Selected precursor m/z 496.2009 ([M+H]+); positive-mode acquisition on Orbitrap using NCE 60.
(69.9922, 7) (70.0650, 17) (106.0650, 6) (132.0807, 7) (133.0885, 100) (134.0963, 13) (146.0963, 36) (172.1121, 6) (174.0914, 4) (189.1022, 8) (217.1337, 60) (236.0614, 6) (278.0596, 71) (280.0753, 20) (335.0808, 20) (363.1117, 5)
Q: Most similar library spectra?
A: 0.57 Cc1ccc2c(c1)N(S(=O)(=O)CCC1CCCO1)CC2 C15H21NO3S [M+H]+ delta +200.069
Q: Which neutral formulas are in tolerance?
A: C25H29N5O4S (-0.8 ppm), C24H37Cl2F2NOS (-1.0 ppm), C17H31ClFN9O3S (-1.4 ppm), C23H28F3N5O2S (+4.1 ppm); 139 CHNOPSFCl formulas within 5 ppm
Q: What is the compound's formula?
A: C25H29N5O4S
Q: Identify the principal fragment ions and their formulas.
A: 335.0808 C14H15N4O4S+; 280.0753 C12H14N3O3S+; 278.0596 C12H12N3O3S+; 217.1337 C13H17N2O+; 146.0963 C10H12N+; 134.0963 C9H12N+; 133.0885 C9H11N+; 70.0650 C4H8N+
Q: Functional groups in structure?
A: amide; aniline nitrogen; sulfonamide; benzene ring; pyrrolidine
Q: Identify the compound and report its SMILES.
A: O=C(NCCCN1CCCc2ccccc21)c1nnc(-c2ccc(S(=O)(=O)N3CCCC3)cc2)o1
